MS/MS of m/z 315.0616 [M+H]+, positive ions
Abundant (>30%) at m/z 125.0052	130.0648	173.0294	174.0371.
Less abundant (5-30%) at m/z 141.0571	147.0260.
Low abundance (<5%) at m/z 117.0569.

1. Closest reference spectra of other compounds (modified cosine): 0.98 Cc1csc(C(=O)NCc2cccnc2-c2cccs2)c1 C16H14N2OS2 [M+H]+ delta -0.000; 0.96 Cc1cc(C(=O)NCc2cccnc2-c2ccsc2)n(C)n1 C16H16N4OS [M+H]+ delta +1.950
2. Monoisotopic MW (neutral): 314.0548
3. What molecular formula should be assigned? C16H14N2OS2
4. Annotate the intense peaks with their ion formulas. 174.0371 C10H8NS+; 173.0294 C10H7NS+; 125.0052 C6H5OS+
5. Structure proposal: Cc1ccc(C(=O)NCc2cccnc2-c2ccsc2)s1
6. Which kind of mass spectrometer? Orbitrap ID-X
7. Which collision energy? NCE 60%
